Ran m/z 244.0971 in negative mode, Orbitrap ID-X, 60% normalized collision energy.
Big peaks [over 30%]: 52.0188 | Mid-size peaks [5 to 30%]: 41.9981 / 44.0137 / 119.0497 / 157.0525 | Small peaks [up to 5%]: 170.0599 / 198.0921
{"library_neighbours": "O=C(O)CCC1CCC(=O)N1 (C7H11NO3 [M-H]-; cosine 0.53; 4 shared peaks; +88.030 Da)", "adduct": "[M-H]-", "candidate_formulas": "C9H16ClN5O (+0.2 ppm), C8H16N5O2P (+0.9 ppm), C9H15F4NO2 (+2.0 ppm), C12H17F2NS (-2.5 ppm), C14H15NO3 (-3.3 ppm); 7 CHNOPSFCl formulas within 5 ppm", "formula": "C14H15NO3", "neutral_losses": "CH2O2 (formic acid (or H2O + CO)) to 198.0921", "groups": "carboxylic acid; amide; benzene ring; piperidine; pyrrolidine", "smiles": "O=C(O)C1C2CCC(C2)N1C(=O)c1ccccc1"}
